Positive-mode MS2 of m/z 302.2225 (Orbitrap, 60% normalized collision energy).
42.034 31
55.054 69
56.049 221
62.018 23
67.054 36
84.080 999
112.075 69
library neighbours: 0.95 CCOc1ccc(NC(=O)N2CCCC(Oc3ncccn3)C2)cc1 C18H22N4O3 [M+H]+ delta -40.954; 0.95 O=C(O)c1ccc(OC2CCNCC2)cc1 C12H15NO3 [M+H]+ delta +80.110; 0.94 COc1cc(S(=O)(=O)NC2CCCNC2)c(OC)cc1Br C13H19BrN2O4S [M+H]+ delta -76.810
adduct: [M+H]+
neutral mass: 301.2154
formula: C18H27N3O
fragments: 112.075 C6H10NO+, 84.080 C5H10N+, 67.054 C5H7+, 56.049 C3H6N+, 55.054 C4H7+
diagnostic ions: 84.080 = tetrahydropyridinium (piperidine type)
smiles: Cc1ccc(C)c(NC(=O)N2CCCC(N3CCCC3)C2)c1
